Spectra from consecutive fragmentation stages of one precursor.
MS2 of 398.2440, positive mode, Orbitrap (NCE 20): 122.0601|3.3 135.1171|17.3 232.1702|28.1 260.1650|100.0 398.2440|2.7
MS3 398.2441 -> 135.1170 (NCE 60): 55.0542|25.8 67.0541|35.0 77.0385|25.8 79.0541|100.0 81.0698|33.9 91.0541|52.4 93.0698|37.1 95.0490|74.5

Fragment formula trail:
C23H32N3O3+ -(C13H17N3O3)-> C10H15+
Which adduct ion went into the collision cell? [M+H]+
Neutral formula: C23H31N3O3
SMILES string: COc1ccc(CNC(=O)C2CCCN2C(=O)C23CC4CC(CC(C4)C2)C3)cn1
